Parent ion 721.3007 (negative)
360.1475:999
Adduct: [2M-H]-
Formula: C20H19N5O2
Precursor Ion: C40H37N10O4-
Fragments: 360.1475 C20H18N5O2-
Instrument: Bruker timsTOF Pro 2
Collision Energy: 40 eV
Ccs: 265.1
